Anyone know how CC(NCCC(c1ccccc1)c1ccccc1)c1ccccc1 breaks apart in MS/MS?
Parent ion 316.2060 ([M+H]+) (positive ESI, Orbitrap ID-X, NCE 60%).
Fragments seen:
- 105.0695 ... 100
- 91.0539 ... 20
- 167.0855 ... 9
- 103.0539 ... 7
- 79.0538 ... 6
- 117.0696 ... 4
